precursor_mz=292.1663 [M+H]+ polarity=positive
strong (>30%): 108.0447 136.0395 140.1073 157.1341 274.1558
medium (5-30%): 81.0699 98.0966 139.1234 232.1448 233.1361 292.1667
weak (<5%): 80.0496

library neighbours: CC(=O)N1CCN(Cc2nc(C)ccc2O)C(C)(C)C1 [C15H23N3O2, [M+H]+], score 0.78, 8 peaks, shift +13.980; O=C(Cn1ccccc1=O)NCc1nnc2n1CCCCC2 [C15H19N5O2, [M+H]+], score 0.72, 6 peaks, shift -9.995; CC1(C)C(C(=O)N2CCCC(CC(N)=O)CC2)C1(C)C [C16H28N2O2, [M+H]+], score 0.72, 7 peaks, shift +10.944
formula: C15H21N3O3
neutral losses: H2O (water) to 274.1558
smiles: CC(=O)NCC1CCCCN1C(=O)Cc1ccc(O)cn1
instrument: Bruker timsTOF Pro 2
collision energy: stepped 20/40/60 eV
ccs: 168.6
